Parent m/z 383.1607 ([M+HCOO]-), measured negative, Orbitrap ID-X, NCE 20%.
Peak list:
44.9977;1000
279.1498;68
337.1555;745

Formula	C20H22N2O3
Fragments	337.1555 C20H21N2O3-; 279.1498 C18H19N2O-
Groups	amide, lactam, benzene ring
Smiles	Cc1ccccc1OCC(=O)NCC1CC(=O)N(c2ccccc2)C1
